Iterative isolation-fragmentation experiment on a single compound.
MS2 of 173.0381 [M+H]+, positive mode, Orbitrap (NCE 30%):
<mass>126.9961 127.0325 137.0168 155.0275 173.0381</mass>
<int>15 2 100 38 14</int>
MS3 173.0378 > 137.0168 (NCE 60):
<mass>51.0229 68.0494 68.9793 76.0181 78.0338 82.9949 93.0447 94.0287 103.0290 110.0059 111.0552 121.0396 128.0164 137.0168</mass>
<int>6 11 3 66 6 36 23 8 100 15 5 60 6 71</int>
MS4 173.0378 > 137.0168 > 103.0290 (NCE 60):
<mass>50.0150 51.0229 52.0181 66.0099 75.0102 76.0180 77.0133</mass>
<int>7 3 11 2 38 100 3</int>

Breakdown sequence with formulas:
C6H9N2O2S+ -(H4O2)-> C6H5N2S+ -(H2S)-> C6H3N2+
FORMULA: C6H8N2O2S
SMILES: CCNc1scnc1C(=O)O
